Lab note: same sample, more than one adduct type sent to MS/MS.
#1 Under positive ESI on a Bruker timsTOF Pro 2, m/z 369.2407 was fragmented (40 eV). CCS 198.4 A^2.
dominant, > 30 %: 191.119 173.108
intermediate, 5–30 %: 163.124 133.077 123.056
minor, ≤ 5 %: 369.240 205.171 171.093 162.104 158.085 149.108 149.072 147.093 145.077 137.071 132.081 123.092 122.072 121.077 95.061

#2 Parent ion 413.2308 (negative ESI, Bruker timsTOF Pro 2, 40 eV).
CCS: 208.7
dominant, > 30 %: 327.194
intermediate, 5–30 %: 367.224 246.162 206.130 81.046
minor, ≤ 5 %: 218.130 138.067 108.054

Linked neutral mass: 368.2334 from 369.2407 as [M+H]+; 368.2326 from 413.2308 as [M+HCOO]-
Q: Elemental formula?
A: C20H28N6O
Q: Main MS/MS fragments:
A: from the [M+HCOO]- precursor, 367.224 C20H27N6O-, 327.194 C17H23N6O-, 206.130 C11H16N3O-, 81.046 C4H5N2-
Q: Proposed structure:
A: Cn1cc(C(=O)NCc2nnc(C3CC3)n2C2CC2)c(C2CCCCC2)n1
